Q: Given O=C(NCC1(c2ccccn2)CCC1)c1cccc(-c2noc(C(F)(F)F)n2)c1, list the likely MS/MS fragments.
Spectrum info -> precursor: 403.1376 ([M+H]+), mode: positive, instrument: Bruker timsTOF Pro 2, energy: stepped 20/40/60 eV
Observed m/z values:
90.0358 ... 4 / 116.0377 ... 5 / 117.0578 ... 18 / 118.0655 ... 26 C8H8N+ / 130.0656 ... 7 C9H8N+ / 131.0731 ... 8 / 144.0323 ... 9 C8H4N2O+ / 144.0812 ... 7 C10H10N+ / 146.0968 ... 36 C10H12N+ / 241.0228 ... 50 C10H4F3N2O2+ / 375.1073 ... 8 C18H14F3N4O2+ / 403.1395 ... 100 C20H18F3N4O2+
CCS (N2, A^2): 197.8
